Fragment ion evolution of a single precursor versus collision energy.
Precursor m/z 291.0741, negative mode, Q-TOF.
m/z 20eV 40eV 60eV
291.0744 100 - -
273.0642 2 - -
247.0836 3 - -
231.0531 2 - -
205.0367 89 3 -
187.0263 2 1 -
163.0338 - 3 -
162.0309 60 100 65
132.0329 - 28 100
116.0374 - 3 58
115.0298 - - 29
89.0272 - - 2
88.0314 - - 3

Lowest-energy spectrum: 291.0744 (C12H11N4O5-) on top. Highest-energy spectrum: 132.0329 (C7H4N2O-) on top.
Adduct	[M-H]-
Fragments	205.0367 C8H5N4O3-; 162.0309 C7H4N3O2-; 132.0329 C7H4N2O-; 115.0298 C7H3N2-
Formula	C12H12N4O5
Smiles	c1cc2[nH]nc(C(=O)NC(C)CC(=O)O)c2cc1[N+](=O)[O-]
